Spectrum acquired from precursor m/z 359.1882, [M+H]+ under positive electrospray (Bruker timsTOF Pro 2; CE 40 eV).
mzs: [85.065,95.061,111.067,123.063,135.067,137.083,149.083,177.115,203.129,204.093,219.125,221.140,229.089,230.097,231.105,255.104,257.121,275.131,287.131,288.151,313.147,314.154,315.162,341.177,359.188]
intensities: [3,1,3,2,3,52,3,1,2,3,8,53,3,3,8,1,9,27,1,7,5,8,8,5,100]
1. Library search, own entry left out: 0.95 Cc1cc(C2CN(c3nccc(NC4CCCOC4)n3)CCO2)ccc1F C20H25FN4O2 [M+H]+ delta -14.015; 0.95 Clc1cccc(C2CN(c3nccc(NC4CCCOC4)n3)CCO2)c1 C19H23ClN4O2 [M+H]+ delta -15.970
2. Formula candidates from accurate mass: C19H23FN4O2 (+1.2 ppm), C19H32ClO2P (-5.4 ppm), C20H32Cl2O (-5.9 ppm), C13H28ClFN4O4 (+7.3 ppm); 60 CHNOPSFCl formulas within 10 ppm
3. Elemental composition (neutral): C19H23FN4O2
4. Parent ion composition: C19H24FN4O2+
5. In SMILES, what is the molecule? Fc1ccc(C2CN(c3nccc(NC4CCCOC4)n3)CCO2)cc1
